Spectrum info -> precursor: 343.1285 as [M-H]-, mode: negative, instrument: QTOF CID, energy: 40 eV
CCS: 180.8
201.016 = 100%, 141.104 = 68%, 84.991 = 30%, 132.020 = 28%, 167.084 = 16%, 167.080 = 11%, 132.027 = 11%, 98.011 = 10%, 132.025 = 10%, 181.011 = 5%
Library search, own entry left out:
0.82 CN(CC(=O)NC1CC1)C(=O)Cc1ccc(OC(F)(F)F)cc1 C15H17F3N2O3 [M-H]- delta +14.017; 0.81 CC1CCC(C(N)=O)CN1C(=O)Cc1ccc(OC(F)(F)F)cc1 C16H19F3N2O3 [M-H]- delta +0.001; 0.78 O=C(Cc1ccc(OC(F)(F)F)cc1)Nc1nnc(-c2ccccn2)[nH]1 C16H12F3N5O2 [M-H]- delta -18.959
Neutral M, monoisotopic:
344.1348
Which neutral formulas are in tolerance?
C19H21FN2OS (-0.3 ppm), C17H23F2O3P (+1.4 ppm), C16H19F3N2O3 (+2.9 ppm), C12H18F2N8S (+4.2 ppm); 71 CHNOPSFCl formulas within 10 ppm
From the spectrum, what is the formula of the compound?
C16H19F3N2O3
Main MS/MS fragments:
201.016 C9H4F3O2-; 181.011 C9H3F2O2-; 141.104 C7H13N2O-; 132.020 C6H3F3-; 98.011 C3H2N2O2-; 84.991 CF3O-
List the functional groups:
amide; benzene ring; trifluoromethyl
Annotation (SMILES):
NC(=O)CN(C(=O)Cc1ccc(OC(F)(F)F)cc1)C1CCCC1
Known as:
N-(carbamoylmethyl)-N-cyclopentyl-2-[4-(trifluoromethoxy)phenyl]acetamide
